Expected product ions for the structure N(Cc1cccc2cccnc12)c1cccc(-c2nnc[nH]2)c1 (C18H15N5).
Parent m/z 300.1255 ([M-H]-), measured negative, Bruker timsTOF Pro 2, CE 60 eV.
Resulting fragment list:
[131.049,999];[158.060,540];[103.043,245];[117.046,186];[102.035,119];[157.050,51];[90.036,39]
CCS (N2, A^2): 178.3
